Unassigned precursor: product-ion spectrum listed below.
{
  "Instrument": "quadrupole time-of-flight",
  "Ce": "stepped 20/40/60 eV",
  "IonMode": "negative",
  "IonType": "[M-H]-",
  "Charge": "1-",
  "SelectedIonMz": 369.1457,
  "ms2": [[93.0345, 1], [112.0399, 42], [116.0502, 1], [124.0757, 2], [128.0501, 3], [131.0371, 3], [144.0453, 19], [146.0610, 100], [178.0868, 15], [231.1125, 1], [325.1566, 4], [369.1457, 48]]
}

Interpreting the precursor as [M-H]- gives M = 369.1457 + 1.0073, i.e. 370.1530 Da.
90 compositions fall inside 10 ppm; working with C20H22N2O5 (+0.3 ppm; RDBE 11).
Assigned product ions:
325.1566 C19H21N2O3-, loss of carbon dioxide (CO2)
178.0868 C10H12NO2-, loss of C10H9NO3
146.0610 C9H8NO-, loss of C11H13NO4
144.0453 C9H6NO-, loss of C11H15NO4
112.0399 C5H6NO2-, loss of C15H15NO3
Fragments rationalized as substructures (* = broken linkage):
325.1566 *c1cc(CN(C)C(=O)CCN2C(=O)CCc3ccccc32)oc1C
178.0868 *CCC(=O)N(C)Cc1cc(*)c(C)o1
146.0610 *N1C(=O)CCc2ccccc21
144.0453 *N1C(=O)CCc2ccccc21
Confirmed: Cc1oc(CN(C)C(=O)CCN2C(=O)CCc3ccccc32)cc1C(=O)O (C20H22N2O5).
